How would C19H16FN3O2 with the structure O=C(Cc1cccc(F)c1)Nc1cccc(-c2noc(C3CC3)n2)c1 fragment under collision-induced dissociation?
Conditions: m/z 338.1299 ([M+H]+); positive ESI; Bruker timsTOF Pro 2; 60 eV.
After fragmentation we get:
69.034 32 / 83.030 19 / 89.039 2 [C7H5+] / 92.050 5 [C6H6N+] / 93.058 21 [C6H7N+] / 109.045 100 [C7H6F+] / 134.072 6
CCS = 188.7
